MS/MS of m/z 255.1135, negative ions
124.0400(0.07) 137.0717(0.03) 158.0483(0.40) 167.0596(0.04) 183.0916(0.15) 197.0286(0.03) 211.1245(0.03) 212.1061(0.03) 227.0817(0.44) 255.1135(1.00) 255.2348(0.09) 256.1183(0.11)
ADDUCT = [M-H]-
CANDIDATE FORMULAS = C15H16N2O2 (-1.6 ppm), C10H19F3N2S (-5.2 ppm), C9H21ClN2O4 (+7.0 ppm), C11H12N8 (+8.9 ppm); 20 CHNOPSFCl formulas within 10 ppm
FORMULA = C15H16N2O2
NEUTRAL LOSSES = C2H4 (ethylene) to 227.0817
SMILES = c1ccc(-c2coc(NC(=O)C3(C)CCC3)n2)cc1
INSTRUMENT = Bruker timsTOF Pro 2
COLLISION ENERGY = 20/40/60 eV combined
CCS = 168.4
